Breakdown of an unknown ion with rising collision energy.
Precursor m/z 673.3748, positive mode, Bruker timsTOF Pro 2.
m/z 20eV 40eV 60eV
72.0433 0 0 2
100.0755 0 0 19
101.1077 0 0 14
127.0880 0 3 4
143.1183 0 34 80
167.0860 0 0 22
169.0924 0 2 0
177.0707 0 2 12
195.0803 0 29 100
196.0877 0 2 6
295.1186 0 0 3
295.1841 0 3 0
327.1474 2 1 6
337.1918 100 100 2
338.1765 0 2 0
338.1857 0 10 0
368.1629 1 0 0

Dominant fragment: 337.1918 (C21H25N2O2+) at low energy, 195.0803 (C14H11O+) at high energy.
1. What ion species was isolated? [2M+H]+
2. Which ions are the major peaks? 337.1918 C21H25N2O2+, 195.0803 C14H11O+, 177.0707 C14H9+, 167.0860 C13H11+, 143.1183 C7H15N2O+, 101.1077 C5H13N2+, 100.0755 C5H10NO+
3. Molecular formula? C21H24N2O2
4. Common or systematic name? 1-{4-[2-(naphthalen-2-yl)cyclopropanecarbonyl]-1,4-diazepan-1-yl}ethan-1-one
5. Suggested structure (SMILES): c1ccc2ccc(C3CC3C(=O)N3CCCN(C(C)=O)CC3)cc2c1
